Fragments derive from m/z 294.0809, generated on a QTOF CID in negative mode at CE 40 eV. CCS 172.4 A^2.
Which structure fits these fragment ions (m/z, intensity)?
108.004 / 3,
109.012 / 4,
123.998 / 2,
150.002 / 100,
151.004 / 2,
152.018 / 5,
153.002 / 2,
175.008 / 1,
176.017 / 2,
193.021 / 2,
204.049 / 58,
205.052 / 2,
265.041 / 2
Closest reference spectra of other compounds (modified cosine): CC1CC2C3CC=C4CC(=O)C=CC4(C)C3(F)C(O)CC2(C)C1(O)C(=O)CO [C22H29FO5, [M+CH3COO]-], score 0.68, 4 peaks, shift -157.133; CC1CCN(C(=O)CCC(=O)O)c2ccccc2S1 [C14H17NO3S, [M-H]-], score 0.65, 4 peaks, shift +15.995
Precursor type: [M-H]-
MONOISOTOPIC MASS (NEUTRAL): 295.0878
Possible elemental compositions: C14H17NO4S (+1.2 ppm), C12H19F2NOS2 (+1.9 ppm), C15H13N5S (-3.4 ppm), C8H18N5O3PS (+4.7 ppm), C15H18FNS2 (+5.8 ppm); 38 CHNOPSFCl formulas within 10 ppm
Formula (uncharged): C14H17NO4S
Write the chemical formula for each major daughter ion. 204.049 C11H10NOS-, 152.018 C7H6NOS-, 150.002 C7H4NOS-
Identify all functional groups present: carboxylic acid; amide; benzene ring
Which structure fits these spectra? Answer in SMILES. CCS(=O)c1ccccc1C(=O)NC1CC(C(=O)O)C1
